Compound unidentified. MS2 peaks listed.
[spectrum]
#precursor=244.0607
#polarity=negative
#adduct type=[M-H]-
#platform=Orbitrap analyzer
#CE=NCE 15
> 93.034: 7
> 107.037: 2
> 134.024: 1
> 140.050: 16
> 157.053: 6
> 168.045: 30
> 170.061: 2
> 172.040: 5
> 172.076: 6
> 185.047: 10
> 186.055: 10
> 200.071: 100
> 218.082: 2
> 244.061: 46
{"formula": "C13H11NO4", "smiles": "COc1ccccc1-n1cc(C(=O)O)ccc1=O"}
